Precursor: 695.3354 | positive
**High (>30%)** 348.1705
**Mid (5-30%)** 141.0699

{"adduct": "[2M+H]+", "neutral_mass": "347.1634", "formula": "C21H21N3O2", "smiles": "CN(Cc1cccc(C(N)=O)c1)C(=O)NCc1ccc2ccccc2c1", "name": "3-{[methyl({[(naphthalen-2-yl)methyl]carbamoyl})amino]methyl}benzamide", "instrument": "Bruker timsTOF Pro 2", "collision_energy": "20 eV", "ccs": "245.1"}
